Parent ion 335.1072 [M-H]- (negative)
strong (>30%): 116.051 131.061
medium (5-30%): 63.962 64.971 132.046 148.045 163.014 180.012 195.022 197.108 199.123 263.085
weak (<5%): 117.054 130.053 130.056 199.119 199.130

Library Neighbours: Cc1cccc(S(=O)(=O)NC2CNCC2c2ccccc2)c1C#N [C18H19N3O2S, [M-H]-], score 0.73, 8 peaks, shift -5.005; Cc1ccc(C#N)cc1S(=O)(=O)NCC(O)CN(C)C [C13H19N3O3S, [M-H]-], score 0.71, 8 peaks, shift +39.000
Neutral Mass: 336.1144
Formula: C16H20N2O4S
Smiles: N#CCc1cccc(S(=O)(=O)N(CCC(=O)O)C2CCCC2)c1
Instrument: Bruker timsTOF Pro 2
Collision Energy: 60 eV
Ccs: 174.3
